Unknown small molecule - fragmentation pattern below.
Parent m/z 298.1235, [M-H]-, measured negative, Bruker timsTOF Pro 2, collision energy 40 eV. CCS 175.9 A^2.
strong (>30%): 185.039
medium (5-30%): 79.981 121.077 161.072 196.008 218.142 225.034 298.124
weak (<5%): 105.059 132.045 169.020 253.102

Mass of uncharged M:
299.1304
Fragment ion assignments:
253.102 C12H17N2O2S-, 225.034 C9H9N2O3S-, 218.142 C13H18N2O-, 196.008 C8H6NO3S-, 185.039 C7H9N2O2S-, 169.020 C7H7NO2S-, 161.072 C9H9N2O-, 79.981 H2NO2S-
Loss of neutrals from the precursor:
CH3NO (formamide (or NH3 + CO)) to 253.102
Chemical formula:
C13H21N3O3S
Functional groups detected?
amide, primary amine, sulfonamide, benzene ring
Structure, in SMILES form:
Cc1cc(NC(=O)C(N)C(C)(C)C)cc(S(N)(=O)=O)c1
Name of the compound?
(2S)-2-amino-3,3-dimethyl-N-(3-methyl-5-sulfamoylphenyl)butanamide
